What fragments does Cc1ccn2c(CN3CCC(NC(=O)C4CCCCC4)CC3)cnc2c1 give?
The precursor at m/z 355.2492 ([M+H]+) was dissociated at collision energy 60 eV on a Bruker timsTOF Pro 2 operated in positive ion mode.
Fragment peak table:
70.066=44 "C4H8N+";83.086=57 "C6H11+";92.050=123 "C6H6N+";133.077=397 "C8H9N2+";144.069=20 "C9H8N2+";145.076=1000 "C9H9N2+";180.139=27 "C11H18NO+"
CCS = 199.4
